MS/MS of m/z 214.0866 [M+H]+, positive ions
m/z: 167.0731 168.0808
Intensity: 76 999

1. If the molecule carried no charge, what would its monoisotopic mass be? 213.0790
2. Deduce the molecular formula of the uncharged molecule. C13H11NO2
3. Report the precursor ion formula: C13H12NO2+
4. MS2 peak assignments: 168.0808 C12H10N+; 167.0731 C12H9N+
5. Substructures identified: carboxylic acid, benzene ring, pyridine
6. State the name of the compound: 3-Cyclopropylquinoline-2-carboxylic acid
7. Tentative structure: O=C(O)c1nc2ccccc2cc1C1CC1
8. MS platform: Orbitrap ID-X
9. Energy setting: NCE 30%
